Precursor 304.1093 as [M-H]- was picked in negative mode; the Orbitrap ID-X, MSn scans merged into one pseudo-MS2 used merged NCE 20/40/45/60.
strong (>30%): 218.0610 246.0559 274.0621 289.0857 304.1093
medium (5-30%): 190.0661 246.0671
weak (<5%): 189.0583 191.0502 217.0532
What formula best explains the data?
C18H15N3O2
What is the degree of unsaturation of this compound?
13
Q: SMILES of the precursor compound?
COc1ccc(-c2n[nH]c3c2cnc2ccc(OC)cc23)cc1
